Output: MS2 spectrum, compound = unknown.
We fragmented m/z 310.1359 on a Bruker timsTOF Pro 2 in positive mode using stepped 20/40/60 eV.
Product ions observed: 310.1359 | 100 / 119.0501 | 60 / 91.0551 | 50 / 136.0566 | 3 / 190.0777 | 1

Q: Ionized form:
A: [M+H]+
Q: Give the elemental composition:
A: C18H16FN3O
Q: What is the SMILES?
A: Cc1ccccc1C(=O)Nc1cnn(-c2ccccc2F)c1C
